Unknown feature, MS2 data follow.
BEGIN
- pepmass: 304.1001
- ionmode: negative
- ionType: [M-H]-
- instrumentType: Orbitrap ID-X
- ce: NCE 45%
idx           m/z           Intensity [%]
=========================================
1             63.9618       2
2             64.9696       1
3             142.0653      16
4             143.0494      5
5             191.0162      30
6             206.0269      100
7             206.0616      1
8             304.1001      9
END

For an [M-H]- ion, the uncharged species has mass 304.1001 + 1.0073 = 305.1074 Da.
Formula: C16H19NO3S, -3.9 ppm, RDBE 8 (one of 22 candidates at 5 ppm).
Main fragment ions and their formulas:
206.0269 C10H8NO2S-, loss of C6H10O
191.0162 C10H7O2S-, loss of C6H11NO
Substructure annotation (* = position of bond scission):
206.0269 *NS(=O)(=O)c1ccc2ccccc2c1
191.0162 *S(=O)(=O)c1ccc2ccccc2c1
ID: O=S(=O)(NCC1(O)CCCC1)c1ccc2ccccc2c1  FORMULA: C16H19NO3S
